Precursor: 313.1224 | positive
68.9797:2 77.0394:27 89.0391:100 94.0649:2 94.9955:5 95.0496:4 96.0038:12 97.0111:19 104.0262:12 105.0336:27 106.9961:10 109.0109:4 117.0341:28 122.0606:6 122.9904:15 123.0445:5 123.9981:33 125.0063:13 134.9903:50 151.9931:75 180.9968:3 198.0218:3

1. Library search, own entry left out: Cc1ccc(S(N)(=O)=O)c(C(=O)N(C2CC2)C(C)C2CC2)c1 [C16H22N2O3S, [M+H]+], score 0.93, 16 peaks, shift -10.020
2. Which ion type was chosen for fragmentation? [M+H]+
3. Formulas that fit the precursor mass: C22H16O2 (+0.3 ppm), C14H20N2O4S (+2.4 ppm), C16H22Cl2N2 (-2.8 ppm), C19H17FO3 (-3.4 ppm), C13H23Cl2FN2O (-6.5 ppm); 49 CHNOPSFCl formulas within 10 ppm
4. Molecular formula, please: C14H20N2O4S
5. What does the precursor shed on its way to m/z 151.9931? C7H17N2O2
6. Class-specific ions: 105.0336 = benzoyl; 77.0394 = phenyl
7. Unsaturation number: 6
8. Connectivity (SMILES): CCOC1CC(NC(=O)c2cc(C)ccc2S(N)(=O)=O)C1
9. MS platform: Bruker timsTOF Pro 2
10. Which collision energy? 60 eV
11. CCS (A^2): 177.8
